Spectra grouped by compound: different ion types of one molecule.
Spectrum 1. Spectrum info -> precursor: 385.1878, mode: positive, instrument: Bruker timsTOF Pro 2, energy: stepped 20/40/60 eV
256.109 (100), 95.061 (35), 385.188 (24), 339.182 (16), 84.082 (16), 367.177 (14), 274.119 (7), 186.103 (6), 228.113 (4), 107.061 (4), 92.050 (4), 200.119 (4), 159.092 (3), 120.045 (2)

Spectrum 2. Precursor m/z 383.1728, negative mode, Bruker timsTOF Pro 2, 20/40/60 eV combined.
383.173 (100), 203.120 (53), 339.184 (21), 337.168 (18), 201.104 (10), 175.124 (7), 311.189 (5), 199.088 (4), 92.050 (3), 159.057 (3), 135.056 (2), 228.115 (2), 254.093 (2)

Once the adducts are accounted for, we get 384.1805 from 385.1878 as [M+H]+; 384.1801 from 383.1728 as [M-H]-.
Neutral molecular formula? C20H24N4O4. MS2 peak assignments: from the [M-H]- precursor, 339.184 C19H23N4O2-, 337.168 C19H21N4O2-, 203.120 C12H15N2O-, 201.104 C12H13N2O-, 175.124 C11H15N2-. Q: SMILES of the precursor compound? Cn1cc(CCC(=O)Nc2cccc(C(=O)N3CCCCC3C(=O)O)c2)cn1.
